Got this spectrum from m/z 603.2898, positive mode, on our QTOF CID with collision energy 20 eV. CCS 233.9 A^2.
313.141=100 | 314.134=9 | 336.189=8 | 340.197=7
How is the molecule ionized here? [2M+Na]+. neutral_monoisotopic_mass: 290.1491. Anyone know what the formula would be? C13H18N6O2.
